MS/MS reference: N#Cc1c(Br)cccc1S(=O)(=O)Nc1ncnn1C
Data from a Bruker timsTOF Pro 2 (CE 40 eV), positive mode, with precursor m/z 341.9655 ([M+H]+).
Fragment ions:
DOMINANT [> 30 %]: 97.052 [C3H5N4+] 98.059
INTERMEDIATE [5–30 %]: 115.031 143.050 157.066 208.971 221.966 260.977
MINOR [≤ 5 %]: 90.035 122.008 [C6H4NS+] 198.080 199.089 200.071 235.981 341.961
CCS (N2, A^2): 159.2
